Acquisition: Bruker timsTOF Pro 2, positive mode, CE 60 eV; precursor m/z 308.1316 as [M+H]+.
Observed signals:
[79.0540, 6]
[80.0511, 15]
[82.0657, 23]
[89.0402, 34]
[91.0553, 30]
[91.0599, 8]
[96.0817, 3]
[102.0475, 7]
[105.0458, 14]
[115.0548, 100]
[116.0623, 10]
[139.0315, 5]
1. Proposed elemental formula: C16H21NO3S
2. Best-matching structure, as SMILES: O=S(=O)(c1ccc(C2CC2)cc1)N1CCOCC2(CC2)C1
